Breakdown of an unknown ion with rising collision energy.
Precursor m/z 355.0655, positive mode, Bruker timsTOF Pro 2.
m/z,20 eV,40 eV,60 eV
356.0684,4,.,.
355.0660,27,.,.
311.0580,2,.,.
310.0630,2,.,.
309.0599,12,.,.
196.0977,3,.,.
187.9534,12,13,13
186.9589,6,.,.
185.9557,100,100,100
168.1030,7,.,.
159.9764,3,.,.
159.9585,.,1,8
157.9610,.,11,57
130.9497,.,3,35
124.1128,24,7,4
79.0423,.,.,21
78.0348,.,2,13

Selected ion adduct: [M+H]+. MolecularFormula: C15H19BrN2O3. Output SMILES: Cn1cc(Br)cc1C(=O)N1C(C(=O)O)CC2CCCCC21. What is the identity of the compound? 1-(4-bromo-1-methyl-1H-pyrrole-2-carbonyl)-octahydro-1H-indole-2-carboxylic acid.
